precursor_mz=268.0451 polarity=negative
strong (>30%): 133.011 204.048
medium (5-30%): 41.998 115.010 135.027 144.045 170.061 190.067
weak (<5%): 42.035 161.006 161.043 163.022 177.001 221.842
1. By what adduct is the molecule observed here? [M-H]-
2. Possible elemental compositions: C12H12FNO3S (+0.7 ppm), C7H13ClFN5OS (+3.9 ppm), C13H5F2N5 (+4.0 ppm), C9H10F3NO5 (+4.7 ppm), C15H11NO2S (+4.9 ppm); 16 CHNOPSFCl formulas within 5 ppm
3. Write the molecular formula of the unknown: C12H12FNO3S
4. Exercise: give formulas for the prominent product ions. 204.048 C11H10NOS-, 190.067 C11H9FNO-, 170.061 C11H8NO-, 144.045 C9H6NO-, 135.027 C8H7S-, 133.011 C8H5S-, 115.010 C4H5NOS-, 41.998 CNO-
5. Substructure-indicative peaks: 41.998 = cyanate
6. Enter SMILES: O=C(O)C1CSC(Cc2ccccc2F)C(=O)N1
7. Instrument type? Orbitrap ID-X
8. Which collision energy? NCE 30%
